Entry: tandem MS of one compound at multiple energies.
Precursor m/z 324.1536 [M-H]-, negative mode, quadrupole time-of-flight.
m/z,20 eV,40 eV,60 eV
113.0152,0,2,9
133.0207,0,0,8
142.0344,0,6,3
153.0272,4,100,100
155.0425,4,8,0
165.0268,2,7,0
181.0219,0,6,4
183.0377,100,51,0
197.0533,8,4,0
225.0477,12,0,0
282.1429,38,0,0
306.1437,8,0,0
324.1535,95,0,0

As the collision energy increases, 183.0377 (C8H5F2N2O-) gives way to 153.0272 (C7H3F2N2-) as the dominant ion.
Fragments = 282.1429 C14H18F2N3O-; 225.0477 C10H7F2N2O2-; 183.0377 C8H5F2N2O-; 153.0272 C7H3F2N2-
Formula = C16H21F2N3O2
Smiles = CC(=O)Nc1cc(F)c(F)cc1NCC(=O)N1CCCC(C)C1
Name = N-(4,5-difluoro-2-{[2-(3-methylpiperidin-1-yl)-2-oxoethyl]amino}phenyl)acetamide
